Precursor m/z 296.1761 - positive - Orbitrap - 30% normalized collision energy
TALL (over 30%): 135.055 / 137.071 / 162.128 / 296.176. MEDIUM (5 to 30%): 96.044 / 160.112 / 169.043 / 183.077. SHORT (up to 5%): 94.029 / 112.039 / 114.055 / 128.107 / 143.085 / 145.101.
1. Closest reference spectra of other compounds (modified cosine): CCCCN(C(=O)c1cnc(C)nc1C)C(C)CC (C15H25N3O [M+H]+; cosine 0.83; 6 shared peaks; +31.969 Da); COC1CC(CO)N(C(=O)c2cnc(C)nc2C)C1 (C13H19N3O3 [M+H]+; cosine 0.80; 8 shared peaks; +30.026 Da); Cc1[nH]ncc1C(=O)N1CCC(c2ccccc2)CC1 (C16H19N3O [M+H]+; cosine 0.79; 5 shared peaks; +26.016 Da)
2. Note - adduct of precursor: [M+H]+
3. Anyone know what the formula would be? C18H21N3O
4. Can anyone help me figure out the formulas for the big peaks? 162.128 C11H16N+, 160.112 C11H14N+, 137.071 C7H9N2O+, 135.055 C7H7N2O+, 96.044 C5H6NO+
5. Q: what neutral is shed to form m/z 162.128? C7H6N2O
6. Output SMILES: Cc1ncc(C(=O)N2CCC(Cc3ccccc3)C2)c(C)n1
